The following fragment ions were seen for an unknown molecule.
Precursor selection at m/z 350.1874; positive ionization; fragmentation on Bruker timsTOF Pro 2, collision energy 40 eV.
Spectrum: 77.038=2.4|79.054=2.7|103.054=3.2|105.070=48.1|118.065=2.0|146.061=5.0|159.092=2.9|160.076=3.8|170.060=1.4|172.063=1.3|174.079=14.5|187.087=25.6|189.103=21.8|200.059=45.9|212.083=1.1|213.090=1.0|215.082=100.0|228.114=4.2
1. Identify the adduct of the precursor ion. [M+H]+
2. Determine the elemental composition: C21H23N3O2
3. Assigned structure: COc1ccccc1-c1nn(C)cc1C(=O)N(C)C(C)c1ccccc1
